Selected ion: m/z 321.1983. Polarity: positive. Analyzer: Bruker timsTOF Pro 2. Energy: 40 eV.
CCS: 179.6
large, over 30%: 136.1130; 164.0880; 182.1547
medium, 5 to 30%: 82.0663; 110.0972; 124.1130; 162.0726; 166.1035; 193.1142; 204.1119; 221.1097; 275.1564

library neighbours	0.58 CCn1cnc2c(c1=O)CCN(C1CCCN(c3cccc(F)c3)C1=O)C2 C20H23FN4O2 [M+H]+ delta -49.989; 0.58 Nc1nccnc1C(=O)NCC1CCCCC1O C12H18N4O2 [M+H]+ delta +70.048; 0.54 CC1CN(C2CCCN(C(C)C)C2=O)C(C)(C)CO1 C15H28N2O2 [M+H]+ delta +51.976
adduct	[M+H]+
neutral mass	320.1900
candidate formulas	C15H26F2N2O3 (-0.4 ppm), C18H25FN2O2 (+3.2 ppm), C10H24N8O4 (-3.2 ppm), C13H23F3N6 (-8.1 ppm), C16H33O2PS (-8.9 ppm); 21 CHNOPSFCl formulas within 10 ppm
formula	C18H25FN2O2
fragments	275.1564 C16H20FN2O+; 221.1097 C12H14FN2O+; 193.1142 C11H14FN2+; 182.1547 C11H20NO+; 164.0880 C10H11FN+; 162.0726 C10H9FN+; 124.1130 C8H14N+; 82.0663 C5H8N+
neutral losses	C2H6O (ethanol) to 275.1564
rdbe	7
smiles	CCOC1CCN(C2CCCN(c3cccc(F)c3)C2=O)CC1
